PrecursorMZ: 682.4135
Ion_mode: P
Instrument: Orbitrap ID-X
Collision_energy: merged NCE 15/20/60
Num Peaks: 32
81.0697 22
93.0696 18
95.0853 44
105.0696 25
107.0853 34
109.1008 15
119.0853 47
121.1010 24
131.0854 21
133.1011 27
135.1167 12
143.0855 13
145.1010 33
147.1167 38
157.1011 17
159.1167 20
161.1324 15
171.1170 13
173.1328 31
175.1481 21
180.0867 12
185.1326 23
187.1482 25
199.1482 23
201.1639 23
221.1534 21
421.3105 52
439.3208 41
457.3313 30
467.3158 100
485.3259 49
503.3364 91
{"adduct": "[M+NH4]+", "precursor_ion": "C36H60NO11+", "formula": "C36H56O11", "class": "Prenol lipids / Terpene glycosides", "np_class": "Terpenoids > Triterpenoids > Ursane and Taraxastane triterpenoids", "groups": "carboxylic acid, ester, alcohol, glycoside", "name": "Ilexsaponin A1", "smiles": "CC1CCC2(C(=O)OC3OC(CO)C(O)C(O)C3O)CCC3(C)C(=CCC4C5(C)CCC(O)C(C)(C(=O)O)C5CCC43C)C2C1(C)O", "main_genus": "Ilex"}
